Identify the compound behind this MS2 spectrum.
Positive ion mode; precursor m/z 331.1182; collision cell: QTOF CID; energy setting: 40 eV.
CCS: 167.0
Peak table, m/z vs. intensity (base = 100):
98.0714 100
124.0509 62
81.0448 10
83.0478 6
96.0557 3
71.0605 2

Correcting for [M+H]+, the parent compound comes out at 331.1182 - 1.0073 = 330.1109 Da.
Mass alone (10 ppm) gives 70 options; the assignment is C14H14F4N4O, error +1.7 ppm, RDBE 8.
Assign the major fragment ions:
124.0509 C5H6N3O+, loss of C9H9F4N
98.0714 C4H8N3+, loss of C10H7F4NO
96.0557 C4H6N3+, loss of C10H9F4NO
81.0448 C4H5N2+, loss of C10H10F4N2O
Substructures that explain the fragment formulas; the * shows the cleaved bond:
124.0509 *C(=O)Nc1ccnn1C
98.0714 *Nc1ccnn1C
96.0557 *Nc1ccnn1C
81.0448 *c1ccnn1C
Formula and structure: C14H14F4N4O; Cn1nccc1NC(=O)NC(C)(c1ccc(F)cc1)C(F)(F)F
